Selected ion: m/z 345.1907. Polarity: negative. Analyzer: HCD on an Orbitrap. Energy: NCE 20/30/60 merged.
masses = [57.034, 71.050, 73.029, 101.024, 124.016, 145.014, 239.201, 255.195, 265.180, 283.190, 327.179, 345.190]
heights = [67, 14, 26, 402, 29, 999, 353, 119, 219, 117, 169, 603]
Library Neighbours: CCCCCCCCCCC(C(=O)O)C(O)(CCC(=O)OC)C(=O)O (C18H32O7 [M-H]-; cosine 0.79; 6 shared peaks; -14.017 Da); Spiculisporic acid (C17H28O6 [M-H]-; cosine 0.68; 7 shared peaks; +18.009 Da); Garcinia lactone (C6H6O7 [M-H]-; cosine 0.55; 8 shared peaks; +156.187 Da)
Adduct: [M-H]-
Formula: C17H30O7
Class: Carboxylic acids and derivatives / Tricarboxylic acids and derivatives
Np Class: Fatty acids / Fatty Acids and Conjugates / Dicarboxylic acids
Smiles: CCCCCCCCCCC(C(=O)O)C(O)(CCC(=O)O)C(=O)O
Name: (3S,4S)-3-hydroxytetradecane-1,3,4-tricarboxylic acid
Reported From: Artemisia granatensis
